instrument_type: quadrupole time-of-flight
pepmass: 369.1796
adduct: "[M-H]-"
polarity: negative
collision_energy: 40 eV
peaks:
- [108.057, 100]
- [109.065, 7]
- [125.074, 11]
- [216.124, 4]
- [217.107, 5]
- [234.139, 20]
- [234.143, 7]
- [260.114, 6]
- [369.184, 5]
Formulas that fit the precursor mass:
C17H22N8O2 (+0.8 ppm), C16H32ClFN2O2S (+3.2 ppm), C25H23FN2 (+6.3 ppm), C14H23F5N6 (-9.6 ppm); 59 CHNOPSFCl formulas within 10 ppm
Molecular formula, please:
C17H22N8O2
Formula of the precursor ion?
C17H21N8O2-
rdbe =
11
Which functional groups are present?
amide
Deduced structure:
N(C)c1cnc(C(=O)NC2CCCC2NC(=O)c2cnc(NC)cn2)cn1
